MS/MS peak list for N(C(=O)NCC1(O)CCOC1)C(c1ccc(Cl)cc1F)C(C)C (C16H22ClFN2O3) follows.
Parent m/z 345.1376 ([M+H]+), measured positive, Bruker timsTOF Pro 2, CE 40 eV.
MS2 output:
strong (>30%): 83.050 [C5H7O+] 143.007 [C7H5ClF+]
medium (5-30%): 70.066 [C4H8N+] 71.049 [C4H7O+] 82.065 [C5H8N+] 100.077 [C5H10NO+] 118.087 [C5H12NO2+] 157.022
weak (<5%): 185.054 [C10H11ClF+]
